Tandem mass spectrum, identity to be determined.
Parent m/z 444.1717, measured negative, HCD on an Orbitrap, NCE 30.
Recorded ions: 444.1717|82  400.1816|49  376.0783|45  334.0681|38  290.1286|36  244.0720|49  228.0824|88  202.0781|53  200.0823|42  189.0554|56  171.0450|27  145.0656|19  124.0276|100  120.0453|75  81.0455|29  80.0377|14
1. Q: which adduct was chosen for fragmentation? [M-H]-
2. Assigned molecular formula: C26H24FN3O3
3. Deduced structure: O=C(O)c1cnc(CN(Cc2ccc(F)cc2)Cc2ccc(OCc3ccccc3)cc2)[nH]1
